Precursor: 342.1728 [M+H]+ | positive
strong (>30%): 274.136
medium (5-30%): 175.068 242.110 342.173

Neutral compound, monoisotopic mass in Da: 341.1652. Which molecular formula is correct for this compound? C18H20FN5O. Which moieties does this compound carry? methoxy; tertiary amine; benzene ring; pyrrolidine; imidazole; pyrazole; aryl fluoride. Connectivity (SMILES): COC1CC(c2ncc[nH]2)N(Cc2ccn(-c3ccccc3F)n2)C1. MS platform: Bruker timsTOF Pro 2. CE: 20 eV. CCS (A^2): 178.1.
